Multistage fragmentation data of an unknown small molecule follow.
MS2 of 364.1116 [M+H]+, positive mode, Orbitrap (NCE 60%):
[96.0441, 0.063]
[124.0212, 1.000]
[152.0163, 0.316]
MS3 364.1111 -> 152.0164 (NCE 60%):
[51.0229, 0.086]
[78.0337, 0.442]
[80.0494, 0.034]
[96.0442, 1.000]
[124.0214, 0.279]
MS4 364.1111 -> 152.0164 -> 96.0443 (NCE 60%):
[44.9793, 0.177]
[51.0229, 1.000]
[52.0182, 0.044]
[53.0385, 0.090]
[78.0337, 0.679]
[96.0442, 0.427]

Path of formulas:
C20H18N3O2S+ -(C13H12N2O)-> C7H6NOS+ -(C2S)-> C5H6NO+
{"formula": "C20H17N3O2S", "smiles": "O=C(CSc1ccccn1)NN=Cc1cccc(Oc2ccccc2)c1", "name": "N'-(3-phenoxybenzylidene)-2-(2-pyridinylsulfanyl)acetohydrazide"}
